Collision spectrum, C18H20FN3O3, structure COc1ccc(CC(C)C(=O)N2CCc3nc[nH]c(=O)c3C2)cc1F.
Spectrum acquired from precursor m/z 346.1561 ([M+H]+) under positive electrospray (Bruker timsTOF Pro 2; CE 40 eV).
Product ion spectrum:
msms = [(80.050, 101), (107.061, 65), (108.045, 999), (123.056, 340), (125.072, 67), (126.055, 21), (135.056, 273), (139.056, 501), (152.083, 167), (167.087, 117)]
